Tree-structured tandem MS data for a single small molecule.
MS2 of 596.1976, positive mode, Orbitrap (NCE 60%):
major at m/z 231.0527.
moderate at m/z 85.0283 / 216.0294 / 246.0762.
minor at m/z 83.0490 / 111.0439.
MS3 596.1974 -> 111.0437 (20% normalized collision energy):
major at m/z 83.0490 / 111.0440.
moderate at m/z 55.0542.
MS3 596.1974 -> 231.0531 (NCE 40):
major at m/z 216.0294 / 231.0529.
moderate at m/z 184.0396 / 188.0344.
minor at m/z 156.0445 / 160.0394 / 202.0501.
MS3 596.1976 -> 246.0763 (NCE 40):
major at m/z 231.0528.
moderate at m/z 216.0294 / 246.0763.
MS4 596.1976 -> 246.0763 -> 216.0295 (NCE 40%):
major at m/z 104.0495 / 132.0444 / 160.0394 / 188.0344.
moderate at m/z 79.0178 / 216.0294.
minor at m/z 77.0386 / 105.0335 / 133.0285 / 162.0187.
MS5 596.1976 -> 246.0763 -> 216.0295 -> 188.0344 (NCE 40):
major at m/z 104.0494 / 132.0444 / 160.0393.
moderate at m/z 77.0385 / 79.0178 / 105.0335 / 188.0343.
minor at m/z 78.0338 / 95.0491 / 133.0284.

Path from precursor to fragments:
C27H34NO14+ -(C21H27NO12)-> C6H7O2+
C27H34NO14+ -(C15H25O10)-> C12H9NO4+
C27H34NO14+ -(C14H22O10)-> C13H12NO4+ -(C2H6)-> C11H6NO4+ -(CO)-> C10H6NO3+
What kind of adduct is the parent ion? [M+H]+. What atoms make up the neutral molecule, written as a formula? C27H33NO14. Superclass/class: Organooxygen compounds / Carbohydrates and carbohydrate conjugates. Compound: Haplosidine. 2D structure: COc1c2ccoc2nc2c(OC)c(OC3OC(C)C(O)C(OC4OC(CO)C(O)C(O)C4O)C3OC(C)=O)ccc12.
